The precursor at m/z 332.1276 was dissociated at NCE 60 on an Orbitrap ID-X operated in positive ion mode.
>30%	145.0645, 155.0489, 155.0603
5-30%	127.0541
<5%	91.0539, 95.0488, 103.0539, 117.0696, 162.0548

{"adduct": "[M+H]+", "formula": "C21H17NO3", "smiles": "CN1C(=O)C(O)(CC(=O)c2cccc3ccccc23)c2ccccc21"}
